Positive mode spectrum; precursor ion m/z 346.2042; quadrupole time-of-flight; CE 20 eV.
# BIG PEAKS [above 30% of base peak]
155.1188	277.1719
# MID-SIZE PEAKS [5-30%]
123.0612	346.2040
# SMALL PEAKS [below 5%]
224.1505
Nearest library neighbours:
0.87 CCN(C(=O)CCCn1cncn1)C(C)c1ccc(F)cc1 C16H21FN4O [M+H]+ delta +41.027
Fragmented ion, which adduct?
[M+H]+
Elemental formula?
C18H24FN5O
Parent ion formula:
C18H25FN5O+
Can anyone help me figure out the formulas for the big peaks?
277.1719 C16H22FN2O+; 224.1505 C10H18N5O+; 155.1188 C8H15N2O+; 123.0612 C8H8F+
Compound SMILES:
CC(c1ccccc1F)N1CCN(C(=O)CCCn2cncn2)CC1
Compound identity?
1-{4-[1-(2-fluorophenyl)ethyl]piperazin-1-yl}-4-(1H-1,2,4-triazol-1-yl)butan-1-one
